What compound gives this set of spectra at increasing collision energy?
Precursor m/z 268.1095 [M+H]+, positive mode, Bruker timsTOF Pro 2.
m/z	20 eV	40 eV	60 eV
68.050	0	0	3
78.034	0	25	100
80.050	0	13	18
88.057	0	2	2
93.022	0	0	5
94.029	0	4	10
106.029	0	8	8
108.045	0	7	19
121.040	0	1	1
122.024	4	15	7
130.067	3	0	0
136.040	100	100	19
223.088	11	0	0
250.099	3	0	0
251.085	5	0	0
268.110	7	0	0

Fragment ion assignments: 223.088 C11H12FN2O2+; 136.040 C7H6NO2+; 122.024 C6H4NO2+; 108.045 C6H6NO+. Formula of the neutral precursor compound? C12H14FN3O3. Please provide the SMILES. n1cccc(C(=O)N2CC(F)CC2C(N)=O)c1OC.
